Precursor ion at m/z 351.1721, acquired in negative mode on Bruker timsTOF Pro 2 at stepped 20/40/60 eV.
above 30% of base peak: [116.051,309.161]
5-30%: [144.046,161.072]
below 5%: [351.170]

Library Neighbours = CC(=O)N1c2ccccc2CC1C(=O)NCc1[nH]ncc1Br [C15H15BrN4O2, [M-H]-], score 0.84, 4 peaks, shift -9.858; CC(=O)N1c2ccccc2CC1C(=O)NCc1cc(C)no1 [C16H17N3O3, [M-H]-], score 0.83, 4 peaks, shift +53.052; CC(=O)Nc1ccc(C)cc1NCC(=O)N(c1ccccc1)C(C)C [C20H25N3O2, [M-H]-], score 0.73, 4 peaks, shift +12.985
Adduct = [M-H]-
Candidate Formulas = C15H30Cl2N4O (-0.8 ppm), C21H24N2O3 (+1.9 ppm), C16H30F2N2S2 (-7.0 ppm), C17H20N8O (+9.6 ppm); 47 CHNOPSFCl formulas within 10 ppm
Formula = C21H24N2O3
Neutral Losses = C2H2O (ketene) to 309.161
Smiles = CCOCc1ccccc1CNC(=O)C1Cc2ccccc2N1C(C)=O
